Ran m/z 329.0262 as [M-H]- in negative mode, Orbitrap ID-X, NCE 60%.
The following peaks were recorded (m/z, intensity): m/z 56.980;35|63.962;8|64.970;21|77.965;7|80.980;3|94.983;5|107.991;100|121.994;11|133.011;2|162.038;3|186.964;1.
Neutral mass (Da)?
330.0344
Give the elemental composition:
C12H14N2O5S2
Give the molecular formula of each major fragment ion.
107.991 C5H2NS-; 77.965 NO2S-; 64.970 HO2S-; 63.962 O2S-
Annotated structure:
COC1(C(=O)O)CCN(S(=O)(=O)c2ccc(C#N)s2)CC1
